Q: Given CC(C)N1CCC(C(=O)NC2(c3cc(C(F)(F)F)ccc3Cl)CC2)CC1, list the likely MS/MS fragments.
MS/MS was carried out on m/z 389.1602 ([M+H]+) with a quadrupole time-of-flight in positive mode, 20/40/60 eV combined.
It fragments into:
82.0653 2; 84.0809 21; 94.0654 13; 112.0760 24; 124.1124 3; 126.1281 11; 136.1127 2; 137.1084 3; 154.1232 74; 164.0436 3; 183.0421 4; 184.0489 4; 199.0121 2; 219.0186 3; 389.1614 100
